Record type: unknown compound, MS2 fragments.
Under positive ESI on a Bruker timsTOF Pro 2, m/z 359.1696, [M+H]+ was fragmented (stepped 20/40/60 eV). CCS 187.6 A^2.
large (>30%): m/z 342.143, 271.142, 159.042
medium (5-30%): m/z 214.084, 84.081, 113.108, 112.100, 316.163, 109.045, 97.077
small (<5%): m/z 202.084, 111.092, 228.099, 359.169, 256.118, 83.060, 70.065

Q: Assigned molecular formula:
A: C16H21F3N4O2
Q: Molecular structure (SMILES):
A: CC(C(=O)NC(N)=O)N1CCN(Cc2ccc(C(F)(F)F)cc2)CC1
